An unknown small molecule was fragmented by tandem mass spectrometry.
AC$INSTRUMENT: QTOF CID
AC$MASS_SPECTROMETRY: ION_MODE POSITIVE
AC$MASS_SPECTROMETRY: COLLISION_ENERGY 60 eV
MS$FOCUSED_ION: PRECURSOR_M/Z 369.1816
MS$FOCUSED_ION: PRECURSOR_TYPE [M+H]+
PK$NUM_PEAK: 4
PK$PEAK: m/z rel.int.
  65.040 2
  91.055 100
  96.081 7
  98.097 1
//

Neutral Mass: 368.1736
Precursor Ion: C21H25N2O4+
Fragments: 96.081 C6H10N+; 91.055 C7H7+
Diagnostic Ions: 91.055 = benzyl/tropylium
Formula: C21H24N2O4
Rdbe: 11
Groups: carboxylic acid, amide, phenol, tertiary amine, benzene ring, piperidine
Smiles: N(C(=O)C1(C)CCN(Cc2ccccc2)CC1)c1ccc(O)c(C(=O)O)c1
Name: 5-(1-benzyl-4-methylpiperidine-4-amido)-2-hydroxybenzoic acid
